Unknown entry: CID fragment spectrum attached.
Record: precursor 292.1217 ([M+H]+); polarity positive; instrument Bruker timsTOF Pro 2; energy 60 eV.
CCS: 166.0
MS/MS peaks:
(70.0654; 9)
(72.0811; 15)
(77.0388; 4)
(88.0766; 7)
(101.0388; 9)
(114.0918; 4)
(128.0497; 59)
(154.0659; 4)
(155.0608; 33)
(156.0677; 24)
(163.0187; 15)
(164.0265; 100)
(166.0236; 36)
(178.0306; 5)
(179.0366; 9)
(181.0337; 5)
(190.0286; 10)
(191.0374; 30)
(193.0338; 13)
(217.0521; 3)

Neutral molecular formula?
C15H18ClN3O
Output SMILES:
CN1CCOC(CNc2ccnc3c(Cl)cccc23)C1
